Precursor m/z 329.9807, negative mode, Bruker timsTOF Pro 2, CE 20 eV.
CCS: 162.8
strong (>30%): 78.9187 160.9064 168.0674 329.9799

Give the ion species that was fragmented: [M-H]-. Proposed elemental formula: C12H14BrNO3S. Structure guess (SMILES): CC1CCCN(C(=O)c2sccc2Br)C1C(=O)O. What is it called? 1-(3-bromothiophene-2-carbonyl)-3-methylpiperidine-2-carboxylic acid.
